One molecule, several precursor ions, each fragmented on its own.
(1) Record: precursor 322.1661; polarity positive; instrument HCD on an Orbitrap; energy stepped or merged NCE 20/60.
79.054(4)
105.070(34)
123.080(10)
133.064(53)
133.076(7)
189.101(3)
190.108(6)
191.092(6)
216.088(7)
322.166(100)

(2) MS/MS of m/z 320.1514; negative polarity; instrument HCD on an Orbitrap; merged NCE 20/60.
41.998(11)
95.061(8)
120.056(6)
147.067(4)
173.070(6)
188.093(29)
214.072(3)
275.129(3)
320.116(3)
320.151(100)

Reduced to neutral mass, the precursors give 321.1588 from 322.1661 as [M+H]+, 321.1587 from 320.1514 as [M-H]-.
{"formula": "C18H19N5O", "fragments": "from the [M-H]- precursor, 188.093 C9H10N5-; 173.070 C8H7N5-; 95.061 C5H7N2-; 41.998 CNO-", "smiles": "c1(C)ccc(C)c(C(=O)Nc2cnc(-n3nc(C)cc3C)nc2)c1"}
